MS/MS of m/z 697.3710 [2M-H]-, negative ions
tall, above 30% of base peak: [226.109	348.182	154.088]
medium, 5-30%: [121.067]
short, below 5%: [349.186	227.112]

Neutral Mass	349.1889
Formula	C19H27NO5
Smiles	Cc1ccc(C)c(OCCC(=O)N(CCC(=O)O)C2CCOCC2)c1
Name	3-[3-(2,5-dimethylphenoxy)-N-(oxan-4-yl)propanamido]propanoic acid
Instrument	Bruker timsTOF Pro 2
Collision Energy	stepped 20/40/60 eV
Ccs	268.0
